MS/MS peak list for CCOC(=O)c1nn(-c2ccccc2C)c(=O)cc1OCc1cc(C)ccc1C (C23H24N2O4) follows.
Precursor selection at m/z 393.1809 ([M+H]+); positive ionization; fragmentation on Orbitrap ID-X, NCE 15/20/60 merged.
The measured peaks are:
91.0538: 9
117.0694: 3
119.0850: 100
275.1027: 10
393.1804: 10
